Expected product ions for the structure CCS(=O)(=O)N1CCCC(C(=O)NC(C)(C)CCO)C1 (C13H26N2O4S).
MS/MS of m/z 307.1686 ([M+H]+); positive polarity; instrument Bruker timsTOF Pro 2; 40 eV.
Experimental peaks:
84.081 339 C5H10N+
112.113 47 C7H14N+
122.028 237 C3H8NO2S+
148.043 28 C5H10NO2S+
176.075 999 C7H14NO2S+
204.069 60 C8H14NO3S+
CCS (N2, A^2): 166.6
